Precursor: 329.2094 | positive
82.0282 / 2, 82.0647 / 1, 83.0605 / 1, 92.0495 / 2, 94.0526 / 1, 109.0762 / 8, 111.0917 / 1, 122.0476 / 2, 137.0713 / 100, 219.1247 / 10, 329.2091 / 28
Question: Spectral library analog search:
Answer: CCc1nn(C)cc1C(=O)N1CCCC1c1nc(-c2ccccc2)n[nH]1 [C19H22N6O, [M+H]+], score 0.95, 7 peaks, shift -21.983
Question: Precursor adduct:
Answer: [M+H]+
Question: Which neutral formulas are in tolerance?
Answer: C17H24N6O (+2.9 ppm), C21H28O3 (-5.2 ppm), C18H29FO4 (-8.7 ppm); 24 CHNOPSFCl formulas within 10 ppm
Question: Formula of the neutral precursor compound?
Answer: C17H24N6O
Question: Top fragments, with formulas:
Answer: 219.1247 C11H15N4O+, 137.0713 C7H9N2O+, 109.0762 C6H9N2+
Question: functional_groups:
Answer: amide, piperidine, pyrazole
Question: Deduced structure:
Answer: [nH]1nc(C2CCCN(C(=O)c3cn(C)nc3CC)C2)nc1C1CC1
Question: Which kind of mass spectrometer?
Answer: Bruker timsTOF Pro 2
Question: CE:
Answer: 20/40/60 eV combined
Question: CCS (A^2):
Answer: 179.0
